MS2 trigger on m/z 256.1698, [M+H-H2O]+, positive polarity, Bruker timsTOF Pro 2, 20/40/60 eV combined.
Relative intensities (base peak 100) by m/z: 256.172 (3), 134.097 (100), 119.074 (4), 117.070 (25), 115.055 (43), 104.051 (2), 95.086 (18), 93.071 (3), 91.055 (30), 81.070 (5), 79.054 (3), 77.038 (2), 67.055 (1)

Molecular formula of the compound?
C17H23NO2
Give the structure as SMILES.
O=C(CC1(O)CCCCC1)NC1(c2ccccc2)CC1
